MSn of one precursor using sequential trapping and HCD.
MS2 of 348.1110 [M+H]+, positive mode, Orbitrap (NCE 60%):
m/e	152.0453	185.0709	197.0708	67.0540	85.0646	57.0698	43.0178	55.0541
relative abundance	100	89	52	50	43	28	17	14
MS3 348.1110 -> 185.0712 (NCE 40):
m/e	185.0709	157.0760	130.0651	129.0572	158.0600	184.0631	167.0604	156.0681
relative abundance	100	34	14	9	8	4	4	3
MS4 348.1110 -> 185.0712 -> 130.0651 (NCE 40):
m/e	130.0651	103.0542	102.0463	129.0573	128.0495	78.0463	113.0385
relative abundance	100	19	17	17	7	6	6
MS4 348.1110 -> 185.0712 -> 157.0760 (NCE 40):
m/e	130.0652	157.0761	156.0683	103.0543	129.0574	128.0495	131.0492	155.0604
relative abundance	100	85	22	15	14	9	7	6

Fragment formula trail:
C17H19ClN3O3+ -(C6H10ClNO2)-> C11H9N2O+ -(C2HNO)-> C9H8N+
C17H19ClN3O3+ -(C6H10ClNO2)-> C11H9N2O+ -(CO)-> C10H9N2+
FORMULA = C17H18ClN3O3
SMILES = O=C1NC2=C(C(=O)N(CC3CCCO3)C2)C(c2ccccc2Cl)N1
